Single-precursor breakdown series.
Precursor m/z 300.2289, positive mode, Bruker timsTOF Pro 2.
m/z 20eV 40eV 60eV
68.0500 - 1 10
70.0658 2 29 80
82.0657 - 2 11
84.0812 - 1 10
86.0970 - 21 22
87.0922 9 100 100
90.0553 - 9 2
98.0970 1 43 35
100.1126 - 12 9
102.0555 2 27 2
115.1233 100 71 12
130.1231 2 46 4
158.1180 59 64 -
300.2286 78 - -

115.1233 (C6H15N2+) rules the low-energy spectrum, and 87.0922 (C4H11N2+) rules the high-energy one.
State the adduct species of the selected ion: [M+H]+
Top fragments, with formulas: 158.1180 C8H16NO2+, 130.1231 C7H16NO+, 115.1233 C6H15N2+, 102.0555 C4H8NO2+, 100.1126 C6H14N+, 98.0970 C6H12N+, 87.0922 C4H11N2+, 86.0970 C5H12N+
Formula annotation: C15H29N3O3
Give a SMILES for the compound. COCC(=O)NC(CC(C)C)C(=O)N1CCC(N(C)C)C1
